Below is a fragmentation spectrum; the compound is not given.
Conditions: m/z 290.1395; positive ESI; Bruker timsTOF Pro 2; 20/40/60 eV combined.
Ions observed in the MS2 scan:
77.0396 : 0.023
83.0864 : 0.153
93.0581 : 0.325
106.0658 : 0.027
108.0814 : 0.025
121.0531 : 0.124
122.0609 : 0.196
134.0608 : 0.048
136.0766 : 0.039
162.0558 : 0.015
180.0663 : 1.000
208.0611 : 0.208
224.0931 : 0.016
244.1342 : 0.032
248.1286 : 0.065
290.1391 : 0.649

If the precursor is [M+H]+, then M = 290.1395 - 1.0073 = 289.1322 Da.
23 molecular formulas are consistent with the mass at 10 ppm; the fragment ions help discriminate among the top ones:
C16H19NO4 +2.8 ppm, 100%
C14H21F2NOS +3.6 ppm, 98%
C11H20ClN5O2 +5.8 ppm, 97%
C10H20N5O3P +6.4 ppm, 99%
C9H16FN7O3 +8.2 ppm, 99%
Chosen: C16H19NO4. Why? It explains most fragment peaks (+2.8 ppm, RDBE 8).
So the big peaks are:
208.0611 C10H10NO4+, loss of C6H10
180.0663 C9H10NO3+, loss of C7H10O
122.0609 C7H8NO+, loss of C9H12O3
93.0581 C6H7N+, loss of C10H13O4
83.0864 C6H11+, loss of C10H9NO4
Fragmentation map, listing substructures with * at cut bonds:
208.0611 *C(=O)Nc1ccc(OCC(=O)O)cc1C
180.0663 *Nc1ccc(OCC(=O)O)cc1C
122.0609 *NC(=O)CC1C=CCC1
83.0864 *CC1C=CCC1
The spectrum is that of 2-{4-[2-(cyclopent-2-en-1-yl)acetamido]-3-methylphenoxy}acetic acid, C16H19NO4, SMILES Cc1cc(OCC(=O)O)ccc1NC(=O)CC1C=CCC1.
